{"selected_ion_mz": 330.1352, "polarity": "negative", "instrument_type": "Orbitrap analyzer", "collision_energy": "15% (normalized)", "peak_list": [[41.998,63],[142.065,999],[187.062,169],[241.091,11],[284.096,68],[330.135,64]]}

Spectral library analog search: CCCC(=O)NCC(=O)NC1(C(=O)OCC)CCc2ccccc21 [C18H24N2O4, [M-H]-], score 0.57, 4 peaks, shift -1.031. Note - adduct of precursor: [M-H]-. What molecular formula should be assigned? C19H17N5O. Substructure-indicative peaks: 41.998 = cyanate. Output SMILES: O=C(NCCc1nnc2ccccn12)Nc1cccc2ccccc12.
